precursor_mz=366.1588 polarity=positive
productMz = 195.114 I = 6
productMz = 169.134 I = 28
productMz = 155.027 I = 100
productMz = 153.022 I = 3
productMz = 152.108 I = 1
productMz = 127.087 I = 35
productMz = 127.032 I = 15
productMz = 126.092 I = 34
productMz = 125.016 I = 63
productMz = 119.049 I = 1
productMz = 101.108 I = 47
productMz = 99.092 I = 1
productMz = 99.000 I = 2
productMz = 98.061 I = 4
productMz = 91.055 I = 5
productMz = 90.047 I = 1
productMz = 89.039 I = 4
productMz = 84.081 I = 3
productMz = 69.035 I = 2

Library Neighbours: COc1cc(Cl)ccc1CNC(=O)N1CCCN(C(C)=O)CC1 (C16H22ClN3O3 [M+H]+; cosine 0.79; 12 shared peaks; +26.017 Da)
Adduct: [M+H]+
Candidate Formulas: C9H17F6N9 (+1.1 ppm), C18H24ClN3O3 (+2.5 ppm), C12H24F4N3O3P (+6.5 ppm), C14H25F5NO2P (-7.6 ppm); 72 CHNOPSFCl formulas within 10 ppm
Formula: C18H24ClN3O3
Fragments: 169.134 C9H17N2O+; 155.027 C8H8ClO+; 127.087 C6H11N2O+; 127.032 C7H8Cl+; 126.092 C7H12NO+; 125.016 C7H6Cl+; 101.108 C5H13N2+; 91.055 C7H7+
Smiles: C(NC(=O)N1CCCN(C(=O)C2CC2)CC1)c1cc(Cl)ccc1OC
Instrument: Bruker timsTOF Pro 2
Collision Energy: 40 eV
Ccs: 176.4
